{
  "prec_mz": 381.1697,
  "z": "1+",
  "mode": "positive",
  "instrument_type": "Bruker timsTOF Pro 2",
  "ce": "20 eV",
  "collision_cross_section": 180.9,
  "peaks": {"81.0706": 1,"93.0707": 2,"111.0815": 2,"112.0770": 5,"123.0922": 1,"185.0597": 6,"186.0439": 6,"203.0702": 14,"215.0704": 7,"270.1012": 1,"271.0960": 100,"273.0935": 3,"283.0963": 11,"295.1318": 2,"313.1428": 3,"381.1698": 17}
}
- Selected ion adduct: [M+H]+
- Neutral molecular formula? C18H25ClN4O3
- What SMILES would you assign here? Cn1ncc(Cl)c1C(=O)N1CCN(C(=O)C2CC2)C2(CCOCC2)CC1
